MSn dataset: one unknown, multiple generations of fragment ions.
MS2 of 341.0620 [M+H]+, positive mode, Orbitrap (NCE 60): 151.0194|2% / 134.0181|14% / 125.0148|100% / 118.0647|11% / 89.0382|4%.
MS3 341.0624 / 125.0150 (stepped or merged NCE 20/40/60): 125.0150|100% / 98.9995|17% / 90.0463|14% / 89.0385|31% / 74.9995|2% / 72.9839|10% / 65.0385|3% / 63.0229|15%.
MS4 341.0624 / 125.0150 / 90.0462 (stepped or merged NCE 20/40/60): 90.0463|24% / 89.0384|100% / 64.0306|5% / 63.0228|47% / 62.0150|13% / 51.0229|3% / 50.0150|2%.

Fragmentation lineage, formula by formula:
C17H14ClN4S+, minus C10H8N4S gives C7H6Cl+, minus Cl gives C7H6+
formula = C17H13ClN4S
smiles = Cc1ccc(-c2nnc3sc(Cc4cccc(Cl)c4)nn23)cc1
name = 6-(3-chlorobenzyl)-3-(4-methylphenyl)[1,2,4]triazolo[3,4-b][1,3,4]thiadiazole
